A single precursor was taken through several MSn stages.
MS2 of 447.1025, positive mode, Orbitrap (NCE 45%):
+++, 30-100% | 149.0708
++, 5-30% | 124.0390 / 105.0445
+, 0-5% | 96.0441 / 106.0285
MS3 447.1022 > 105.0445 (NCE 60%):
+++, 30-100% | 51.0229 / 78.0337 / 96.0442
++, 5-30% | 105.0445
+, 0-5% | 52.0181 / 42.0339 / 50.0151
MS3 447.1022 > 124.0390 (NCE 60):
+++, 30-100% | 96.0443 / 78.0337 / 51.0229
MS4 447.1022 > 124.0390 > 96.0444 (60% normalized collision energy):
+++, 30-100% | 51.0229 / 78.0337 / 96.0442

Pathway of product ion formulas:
C20H24BrN4O3+ -(C14H19BrN2O3)-> C6H5N2+
C20H24BrN4O3+ -(C14H18BrN3O)-> C6H6NO2+ -(CO)-> C5H6NO+
{"adduct": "[M+H]+", "formula": "C20H23BrN4O3", "smiles": "O=C(NCCN1CCN(C(=O)COc2ccc(Br)cc2)CC1)c1ccccn1"}
